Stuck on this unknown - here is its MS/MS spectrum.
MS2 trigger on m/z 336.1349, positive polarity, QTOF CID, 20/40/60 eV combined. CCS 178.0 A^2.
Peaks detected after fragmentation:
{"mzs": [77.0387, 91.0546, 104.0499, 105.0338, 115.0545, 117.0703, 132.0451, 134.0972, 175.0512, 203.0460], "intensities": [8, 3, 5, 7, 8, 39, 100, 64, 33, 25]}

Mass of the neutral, [M+H]+ basis: 336.1349 - 1.0073 = 335.1276 Da
Q: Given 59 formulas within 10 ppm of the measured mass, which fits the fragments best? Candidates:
C12H17N9OS -0.2 ppm, 100%
C14H20F3N3OS -0.9 ppm, 100%
C16H18FN3O4 -1.5 ppm, 100%
C19H17N3O3 +1.9 ppm, 100%
C14H18ClN7O +4.4 ppm, 100%
Result: C19H17N3O3 (+1.9 ppm, RDBE 13). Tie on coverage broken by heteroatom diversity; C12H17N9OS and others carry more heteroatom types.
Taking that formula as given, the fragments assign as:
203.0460 C10H7N2O3+, loss of C9H11N
175.0512 C9H7N2O2+, loss of C10H11NO
134.0972 C9H12N+, loss of C10H6N2O3
132.0451 C8H6NO+, loss of C11H12N2O2
117.0703 C9H9+, loss of C10H9N3O3
115.0545 C9H7+, loss of C10H11N3O3
77.0387 C6H5+, loss of C13H13N3O3; phenyl
Annotation: CC1c2ccccc2CN1C(=O)Cn1c(=O)[nH]c(=O)c2ccccc21, C19H17N3O3
